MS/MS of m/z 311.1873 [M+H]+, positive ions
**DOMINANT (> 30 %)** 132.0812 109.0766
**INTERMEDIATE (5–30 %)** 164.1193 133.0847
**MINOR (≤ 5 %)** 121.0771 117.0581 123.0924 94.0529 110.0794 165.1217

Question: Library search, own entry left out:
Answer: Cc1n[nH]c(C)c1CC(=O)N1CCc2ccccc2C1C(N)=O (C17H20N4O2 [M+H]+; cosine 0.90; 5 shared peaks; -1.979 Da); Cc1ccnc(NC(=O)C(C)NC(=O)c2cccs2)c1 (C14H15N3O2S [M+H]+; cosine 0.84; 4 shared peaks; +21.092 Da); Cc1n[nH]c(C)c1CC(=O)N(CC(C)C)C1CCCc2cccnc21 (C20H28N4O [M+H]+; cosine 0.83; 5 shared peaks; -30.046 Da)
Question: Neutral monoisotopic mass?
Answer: 310.1794
Question: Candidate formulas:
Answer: C18H22N4O (+2.1 ppm), C18H30S2 (+3.6 ppm), C13H22F4N4 (+6.3 ppm), C15H28F2O2S (+7.1 ppm), C16H32Cl2O (-9.7 ppm); 24 CHNOPSFCl formulas within 10 ppm
Question: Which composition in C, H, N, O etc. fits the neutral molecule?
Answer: C18H22N4O
Question: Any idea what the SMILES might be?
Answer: CC(C(=O)N1CCc2ccccc21)N1CCc2c(ncn2C)C1
Question: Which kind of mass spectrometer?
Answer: Bruker timsTOF Pro 2
Question: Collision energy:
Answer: 40 eV
Question: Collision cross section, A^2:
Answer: 173.9
